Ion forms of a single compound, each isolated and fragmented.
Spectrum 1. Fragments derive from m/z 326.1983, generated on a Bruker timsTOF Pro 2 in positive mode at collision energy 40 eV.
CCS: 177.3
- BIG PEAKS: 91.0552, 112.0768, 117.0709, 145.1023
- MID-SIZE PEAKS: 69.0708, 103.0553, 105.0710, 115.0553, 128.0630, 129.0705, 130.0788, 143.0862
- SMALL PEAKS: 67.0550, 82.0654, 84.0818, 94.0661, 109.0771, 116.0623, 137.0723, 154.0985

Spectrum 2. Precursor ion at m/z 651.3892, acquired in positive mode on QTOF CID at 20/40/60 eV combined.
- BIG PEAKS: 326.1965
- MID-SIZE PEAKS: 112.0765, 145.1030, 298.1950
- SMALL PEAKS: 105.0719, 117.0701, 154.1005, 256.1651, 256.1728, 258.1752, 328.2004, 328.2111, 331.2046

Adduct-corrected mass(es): 325.1910 from 326.1983 as [M+H]+; 325.1910 from 651.3892 as [2M+H]+.
Formula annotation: C18H23N5O
Assign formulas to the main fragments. from the [2M+H]+ precursor, 145.1030 C11H13+; 117.0701 C9H9+; 112.0765 C6H10NO+
What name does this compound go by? 2-methyl-2-phenyl-1-{5H,6H,7H,8H,9H-[1,2,3,4]tetrazolo[1,5-a]azepine-7-carbonyl}pyrrolidine
Annotated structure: C1CCN(C(=O)C2CCc3nnnn3CC2)C1(C)c1ccccc1
